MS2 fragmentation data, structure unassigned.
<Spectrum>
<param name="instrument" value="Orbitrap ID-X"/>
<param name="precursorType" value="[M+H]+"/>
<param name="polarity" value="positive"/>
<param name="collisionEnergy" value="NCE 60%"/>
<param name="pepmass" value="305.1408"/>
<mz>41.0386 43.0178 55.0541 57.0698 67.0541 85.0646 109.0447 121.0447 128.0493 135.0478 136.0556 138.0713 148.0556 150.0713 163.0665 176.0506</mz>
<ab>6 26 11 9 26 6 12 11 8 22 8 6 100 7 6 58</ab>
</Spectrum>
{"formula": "C15H17FN4O2", "smiles": "Cc1cc(F)ccc1-n1cc(C(=O)NCC2CCCO2)nn1"}
